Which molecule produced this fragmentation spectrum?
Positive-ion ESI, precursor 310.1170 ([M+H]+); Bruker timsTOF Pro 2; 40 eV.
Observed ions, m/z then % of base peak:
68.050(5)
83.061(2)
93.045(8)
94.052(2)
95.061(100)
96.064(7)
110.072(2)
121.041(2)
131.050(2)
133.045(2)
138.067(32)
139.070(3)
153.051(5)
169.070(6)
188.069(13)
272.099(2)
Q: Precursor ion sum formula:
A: C15H15F3N3O+
Q: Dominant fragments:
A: 188.069 C9H9F3N+; 169.070 C9H9F2N+; 153.051 C9H7F2+; 138.067 C6H8N3O+; 95.061 C5H7N2+; 93.045 C5H5N2+
Q: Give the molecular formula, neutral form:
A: C15H14F3N3O
Q: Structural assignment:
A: Cc1cnc(C(=O)NC(C)c2cccc(C(F)(F)F)c2)cn1
